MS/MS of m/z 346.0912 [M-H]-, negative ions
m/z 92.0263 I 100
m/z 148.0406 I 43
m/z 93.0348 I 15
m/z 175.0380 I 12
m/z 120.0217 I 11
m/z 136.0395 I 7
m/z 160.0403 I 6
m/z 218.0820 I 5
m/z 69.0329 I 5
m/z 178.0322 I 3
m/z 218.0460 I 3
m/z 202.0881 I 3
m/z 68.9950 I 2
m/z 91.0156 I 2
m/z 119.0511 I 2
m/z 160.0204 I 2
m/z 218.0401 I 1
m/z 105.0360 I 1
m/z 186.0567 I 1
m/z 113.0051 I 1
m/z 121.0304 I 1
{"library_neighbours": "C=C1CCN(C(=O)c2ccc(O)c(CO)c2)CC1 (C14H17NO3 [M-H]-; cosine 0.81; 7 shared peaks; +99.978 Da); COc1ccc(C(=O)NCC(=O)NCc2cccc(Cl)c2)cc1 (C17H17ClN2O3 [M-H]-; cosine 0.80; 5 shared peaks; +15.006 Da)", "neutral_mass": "347.0981", "formula": "C15H16F3NO5", "precursor_ion": "C15H15F3NO5-", "rdbe": "7", "groups": "carboxylic acid; amide; alcohol; benzene ring; piperidine; trifluoromethyl", "smiles": "O=C(c1ccc(OCC(F)(F)F)cc1)N1CCC(O)(C(=O)O)CC1", "name": "4-hydroxy-1-[4-(2,2,2-trifluoroethoxy)benzoyl]piperidine-4-carboxylic acid", "instrument": "Bruker timsTOF Pro 2", "collision_energy": "60 eV", "ccs": "185.9"}
